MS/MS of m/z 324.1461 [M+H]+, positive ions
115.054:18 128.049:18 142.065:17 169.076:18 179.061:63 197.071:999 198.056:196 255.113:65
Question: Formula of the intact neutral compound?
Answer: C17H17N5O2
Question: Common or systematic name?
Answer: 2-oxo-6-phenyl-N-[1-(1H-1,2,4-triazol-1-yl)propan-2-yl]-1,2-dihydropyridine-3-carboxamide
Question: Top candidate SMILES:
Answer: CC(Cn1cncn1)NC(=O)c1ccc(-c2ccccc2)[nH]c1=O
Question: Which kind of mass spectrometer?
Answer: Bruker timsTOF Pro 2
Question: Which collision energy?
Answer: 40 eV
Question: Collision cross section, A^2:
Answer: 179.4
